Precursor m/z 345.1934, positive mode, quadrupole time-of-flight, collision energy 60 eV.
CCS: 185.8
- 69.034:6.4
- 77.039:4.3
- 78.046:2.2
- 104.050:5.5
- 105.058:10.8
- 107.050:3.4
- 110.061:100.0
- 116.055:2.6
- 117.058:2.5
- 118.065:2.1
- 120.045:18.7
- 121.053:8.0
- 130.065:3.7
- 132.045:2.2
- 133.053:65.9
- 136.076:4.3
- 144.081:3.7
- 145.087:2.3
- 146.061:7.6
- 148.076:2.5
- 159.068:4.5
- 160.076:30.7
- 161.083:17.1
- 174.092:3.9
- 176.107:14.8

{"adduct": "[M+H]+", "candidate_formulas": "C18H24N4O3 (+3.7 ppm), C15H25F5N2O (-7.5 ppm), C18H27ClF2N2 (+8.8 ppm); 41 CHNOPSFCl formulas within 10 ppm", "formula": "C18H24N4O3", "groups": "methoxy, aniline nitrogen, urea, benzene ring, pyrrolidine", "smiles": "COc1ccccc1N1CCC(NC(=O)NCc2nc(C)c(C)o2)C1"}
